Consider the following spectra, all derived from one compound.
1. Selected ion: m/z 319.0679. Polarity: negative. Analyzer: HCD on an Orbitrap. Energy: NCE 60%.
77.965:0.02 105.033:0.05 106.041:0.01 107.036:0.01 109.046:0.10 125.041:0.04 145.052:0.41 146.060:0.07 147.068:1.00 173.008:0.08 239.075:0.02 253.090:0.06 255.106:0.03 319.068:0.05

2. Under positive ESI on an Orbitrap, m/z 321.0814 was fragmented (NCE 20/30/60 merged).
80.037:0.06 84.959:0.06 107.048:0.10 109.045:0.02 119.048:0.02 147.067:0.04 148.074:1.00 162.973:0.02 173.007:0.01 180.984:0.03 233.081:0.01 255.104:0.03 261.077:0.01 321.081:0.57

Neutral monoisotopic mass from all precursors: 320.0752 from 319.0679 as [M-H]-, 320.0741 from 321.0814 as [M+H]+.
1. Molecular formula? C14H13FN4O2S
2. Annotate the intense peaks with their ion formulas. from the [M+H]+ precursor, 148.074 C7H8N4+; 147.067 C7H7N4+
3. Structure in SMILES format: Cc1nc2c(NS(=O)(=O)c3ccc(F)c(C)c3)cccn2n1
4. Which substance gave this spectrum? 4-FLUORO-3-METHYL-N-{2-METHYL-[1,2,4]TRIAZOLO[1,5-A]PYRIDIN-8-YL}BENZENE-1-SULFONAMIDE
